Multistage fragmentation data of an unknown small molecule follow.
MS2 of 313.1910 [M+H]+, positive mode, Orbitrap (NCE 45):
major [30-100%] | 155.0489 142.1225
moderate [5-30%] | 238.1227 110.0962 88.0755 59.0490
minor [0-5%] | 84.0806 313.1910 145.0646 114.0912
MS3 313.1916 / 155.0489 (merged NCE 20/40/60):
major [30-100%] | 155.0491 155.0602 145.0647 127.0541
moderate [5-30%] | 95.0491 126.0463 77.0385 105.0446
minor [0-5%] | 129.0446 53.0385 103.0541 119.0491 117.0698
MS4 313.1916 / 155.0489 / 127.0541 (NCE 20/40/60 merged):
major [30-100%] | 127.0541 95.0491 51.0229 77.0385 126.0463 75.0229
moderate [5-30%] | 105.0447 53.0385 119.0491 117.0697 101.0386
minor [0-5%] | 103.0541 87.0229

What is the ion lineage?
C19H25N2O2+, minus C8H18N2O gives C11H7O+, minus CO gives C10H7+
1. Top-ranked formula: C19H24N2O2
2. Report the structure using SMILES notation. COCCN1CCC(NC(=O)c2ccc3ccccc3c2)CC1
